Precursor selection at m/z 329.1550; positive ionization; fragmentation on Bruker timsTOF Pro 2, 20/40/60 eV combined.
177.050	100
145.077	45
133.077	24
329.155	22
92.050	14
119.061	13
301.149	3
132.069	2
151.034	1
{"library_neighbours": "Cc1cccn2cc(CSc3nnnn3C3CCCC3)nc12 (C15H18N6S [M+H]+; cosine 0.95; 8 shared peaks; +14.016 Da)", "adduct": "[M+H]+", "formula": "C16H20N6S", "fragments": "177.050 C9H9N2S+, 145.077 C9H9N2+, 133.077 C8H9N2+, 119.061 C7H7N2+", "smiles": "Cc1cccn2cc(CSc3nnnn3C3CCCCC3)nc12"}
